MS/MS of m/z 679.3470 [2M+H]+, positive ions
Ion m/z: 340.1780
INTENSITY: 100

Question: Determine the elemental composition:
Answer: C18H21N5O2
Question: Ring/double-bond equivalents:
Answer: 11
Question: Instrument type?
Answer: Bruker timsTOF Pro 2
Question: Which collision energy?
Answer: 20 eV
Question: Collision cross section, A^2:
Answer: 264.0
